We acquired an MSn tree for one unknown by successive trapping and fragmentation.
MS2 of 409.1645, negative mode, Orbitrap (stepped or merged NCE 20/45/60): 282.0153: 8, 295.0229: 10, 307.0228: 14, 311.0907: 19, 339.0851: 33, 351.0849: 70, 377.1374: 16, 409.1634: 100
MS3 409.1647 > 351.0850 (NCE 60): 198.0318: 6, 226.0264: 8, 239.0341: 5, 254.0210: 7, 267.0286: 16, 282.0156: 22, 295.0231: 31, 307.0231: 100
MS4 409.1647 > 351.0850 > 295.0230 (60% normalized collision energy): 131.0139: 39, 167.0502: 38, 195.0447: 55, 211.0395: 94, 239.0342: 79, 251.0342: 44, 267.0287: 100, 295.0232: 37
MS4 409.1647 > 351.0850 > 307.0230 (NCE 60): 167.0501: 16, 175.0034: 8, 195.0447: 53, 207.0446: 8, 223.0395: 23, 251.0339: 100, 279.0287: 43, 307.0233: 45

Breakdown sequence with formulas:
C24H25O6- -(C4H10)-> C20H15O6- -(C4H8)-> C16H7O6-
C24H25O6- -(C4H10)-> C20H15O6- -(C3H8)-> C17H7O6-
What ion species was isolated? [M-H]-. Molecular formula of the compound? C24H26O6. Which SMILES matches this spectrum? CC(C)=CCc1c(OC)c(O)cc2c(=O)c3c(O)cc(O)c(CC=C(C)C)c3oc12. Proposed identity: Cratoxyarborenone E.
